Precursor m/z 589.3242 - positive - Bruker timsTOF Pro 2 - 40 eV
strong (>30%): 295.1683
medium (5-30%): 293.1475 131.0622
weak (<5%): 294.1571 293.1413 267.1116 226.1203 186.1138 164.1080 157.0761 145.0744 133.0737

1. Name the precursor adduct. [2M+H]+
2. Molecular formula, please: C16H18N6
3. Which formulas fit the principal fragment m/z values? 295.1683 C16H19N6+; 131.0622 C8H7N2+
4. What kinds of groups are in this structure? tertiary amine, pyridine, imidazole
5. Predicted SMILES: c1ccn2cc(CN3CCn4c(nnc4C4CC4)C3)nc2c1
